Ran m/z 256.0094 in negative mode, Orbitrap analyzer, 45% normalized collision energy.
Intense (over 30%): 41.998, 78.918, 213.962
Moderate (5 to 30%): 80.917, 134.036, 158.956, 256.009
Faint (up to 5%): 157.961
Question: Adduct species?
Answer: [M-H]-
Question: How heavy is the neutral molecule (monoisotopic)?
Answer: 257.0164
Question: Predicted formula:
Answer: C9H12BrN3O
Question: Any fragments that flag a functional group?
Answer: 78.918 = bromide; 41.998 = cyanate
Question: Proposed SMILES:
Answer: Cc1[nH]nc(C(=O)N2CC(C)C2)c1Br
